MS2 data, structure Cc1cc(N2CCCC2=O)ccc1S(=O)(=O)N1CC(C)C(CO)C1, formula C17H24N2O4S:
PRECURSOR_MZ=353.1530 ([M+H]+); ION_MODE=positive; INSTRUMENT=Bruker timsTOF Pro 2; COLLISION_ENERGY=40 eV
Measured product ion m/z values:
238.0536  32
190.0866  300
174.0919  999
146.0968  225
146.0608  23
145.0654  33
131.0801  102
129.0701  50
118.0654  51
117.0699  22
114.0918  56
106.0656  43
98.0969  33
96.0812  28
91.0548  32
69.0334  21
